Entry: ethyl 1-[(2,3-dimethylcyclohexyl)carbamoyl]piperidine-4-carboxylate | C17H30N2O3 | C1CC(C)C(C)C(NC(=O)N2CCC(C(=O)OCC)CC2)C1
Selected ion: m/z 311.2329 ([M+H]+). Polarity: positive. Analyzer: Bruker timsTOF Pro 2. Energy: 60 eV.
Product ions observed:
84.0813 <100.0> C5H10N+
112.0762 <75.5> C6H10NO+
94.0657 <40.8> C6H8N+
77.0389 <9.1> C6H5+
82.0659 <6.1> C5H8N+
130.0867 <5.9> C6H12NO2+
158.1179 <5.6> C8H16NO2+
84.0449 <4.6> C4H6NO+
93.0580 <3.4> C6H7N+
128.0714 <2.2> C6H10NO2+
Collision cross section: 178.9
